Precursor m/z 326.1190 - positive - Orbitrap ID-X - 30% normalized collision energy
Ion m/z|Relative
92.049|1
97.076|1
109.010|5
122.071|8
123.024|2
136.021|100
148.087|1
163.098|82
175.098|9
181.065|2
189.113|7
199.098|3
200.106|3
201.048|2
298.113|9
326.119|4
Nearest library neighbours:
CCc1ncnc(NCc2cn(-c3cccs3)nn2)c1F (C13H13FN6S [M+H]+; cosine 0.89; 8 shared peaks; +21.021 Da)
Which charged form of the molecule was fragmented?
[M+H]+
Elemental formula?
C15H15N7S
Proposed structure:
Cc1cc(NCc2cn(-c3cccs3)nn2)n2nc(C)cc2n1
